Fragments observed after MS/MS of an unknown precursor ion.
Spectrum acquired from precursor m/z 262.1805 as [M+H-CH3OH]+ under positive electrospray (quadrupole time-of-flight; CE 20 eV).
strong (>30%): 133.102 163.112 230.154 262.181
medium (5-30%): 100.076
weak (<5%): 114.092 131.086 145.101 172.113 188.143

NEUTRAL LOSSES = CH4O (methanol) to 230.154
FORMULA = C17H27NO3
GROUPS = methoxy, tertiary amine, benzene ring, morpholine
SMILES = c1c(C)ccc(C)c1C1CN(CC(OC)OC)C(C)CO1
